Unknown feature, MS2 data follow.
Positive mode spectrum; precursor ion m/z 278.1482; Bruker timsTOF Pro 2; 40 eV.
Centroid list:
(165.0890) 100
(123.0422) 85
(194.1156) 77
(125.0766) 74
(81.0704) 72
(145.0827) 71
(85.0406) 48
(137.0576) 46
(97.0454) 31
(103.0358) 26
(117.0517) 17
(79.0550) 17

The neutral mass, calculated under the [M+H]+ assumption, is 278.1482 - 1.0073 = 277.1409 Da.
Tolerance 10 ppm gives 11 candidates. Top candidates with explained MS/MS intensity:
C14H22ClF2N +0.1 ppm, 46%
C12H18F3N3O +2.6 ppm, 93%
C10H15N9O +3.5 ppm, 70%
C15H17F2N3 +6.7 ppm, 46%
The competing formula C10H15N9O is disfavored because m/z 125.0766, explained by C12H18F3N3O as C8H10F+, is not a subformula ion of it.
best_formula=C12H18F3N3O ppm_error=+2.6 rdbe=4
Going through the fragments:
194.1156 C9H15F3N+, loss of C3H4N2O
165.0890 C8H12F3+, loss of C4H7N3O
145.0827 C8H11F2+, loss of C4H8FN3O
125.0766 C8H10F+, loss of C4H9F2N3O
123.0422 C5H6F3+, loss of C7H13N3O
85.0406 C3H5N2O+, loss of C9H14F3N
81.0704 C6H9+, loss of C6H10F3N3O
Substructure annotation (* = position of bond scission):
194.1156 *CNC1CCCCC1CC(F)(F)F
165.0890 *C1CCCCC1CC(F)(F)F
123.0422 *CCC(*)CC(F)(F)F
85.0406 *c1nc(C)no1
With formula C12H18F3N3O, the structure that explains the spectrum is Cc1noc(CNC2CCCCC2CC(F)(F)F)n1.
